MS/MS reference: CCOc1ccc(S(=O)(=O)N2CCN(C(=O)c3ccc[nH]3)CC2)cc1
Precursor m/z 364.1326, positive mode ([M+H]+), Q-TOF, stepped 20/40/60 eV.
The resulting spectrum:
-----
	77.039|4.9 "C6H5+"
	85.076|19.0 "C4H9N2+"
	86.084|4.6 "C4H10N2+"
	91.055|3.3 "C7H7+"
	94.029|29.0 "C5H4NO+"
	109.029|5.2
	121.066|11.1 "C8H9O+"
	137.060|4.6
	149.039|3.9
	149.066|6.1
	185.027|21.6 "C8H9O3S+"
	271.112|100.0 "C12H19N2O3S+"
	273.110|6.6
	297.091|4.1 "C13H17N2O4S+"
	364.133|5.1 "C17H22N3O4S+"
-----
